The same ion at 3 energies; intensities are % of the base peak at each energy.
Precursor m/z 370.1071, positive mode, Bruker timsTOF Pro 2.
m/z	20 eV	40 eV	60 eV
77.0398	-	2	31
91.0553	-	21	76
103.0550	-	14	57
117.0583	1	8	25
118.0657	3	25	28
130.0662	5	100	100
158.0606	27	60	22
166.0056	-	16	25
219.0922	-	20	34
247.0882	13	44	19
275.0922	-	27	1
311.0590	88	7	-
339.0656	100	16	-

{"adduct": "[M+H]+", "formula": "C18H16ClN5O2", "smiles": "CNC(=O)c1ccc(Cl)c(NC(=O)c2cn(-c3cccc(C)c3)nn2)c1"}
